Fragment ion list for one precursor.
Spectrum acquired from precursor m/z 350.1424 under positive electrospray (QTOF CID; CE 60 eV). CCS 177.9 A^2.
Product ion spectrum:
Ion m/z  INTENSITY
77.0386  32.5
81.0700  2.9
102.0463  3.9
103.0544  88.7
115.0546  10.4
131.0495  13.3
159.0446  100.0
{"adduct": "[M+H]+", "formula": "C18H23NO4S", "smiles": "Cc1c(C(=O)N(C)C2CCCCC2S(C)(=O)=O)oc2ccccc12"}
